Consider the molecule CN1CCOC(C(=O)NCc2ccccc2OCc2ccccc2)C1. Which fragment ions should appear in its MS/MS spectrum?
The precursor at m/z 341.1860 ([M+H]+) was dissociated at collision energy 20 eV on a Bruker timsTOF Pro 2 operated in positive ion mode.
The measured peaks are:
| m/z | rel. int. | ion |
|---|---|---|
| 341.187 | 100 | C20H25N2O3+ |
| 249.124 | 9 | C13H17N2O3+ |
| 235.145 | 12 | C13H19N2O2+ |
| 197.097 | 47 | C14H13O+ |
| 157.097 | 12 | C7H13N2O2+ |
| 145.098 | 19 | C6H13N2O2+ |
| 100.076 | 21 | C5H10NO+ |
| 91.055 | 37 | C7H7+ |
CCS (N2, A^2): 177.7
